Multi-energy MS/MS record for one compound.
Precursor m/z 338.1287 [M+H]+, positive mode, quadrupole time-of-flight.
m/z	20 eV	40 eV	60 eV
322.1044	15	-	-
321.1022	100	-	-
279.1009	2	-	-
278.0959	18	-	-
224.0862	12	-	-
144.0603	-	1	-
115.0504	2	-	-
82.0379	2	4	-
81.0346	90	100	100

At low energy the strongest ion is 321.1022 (C14H17N4O3S+), but at high energy 81.0346 (C5H5O+) outgrows it.
1. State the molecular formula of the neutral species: C14H19N5O3S
2. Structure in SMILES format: CC(C)c1nnc(SCCC(=O)NC(N)=O)n1Cc1ccco1
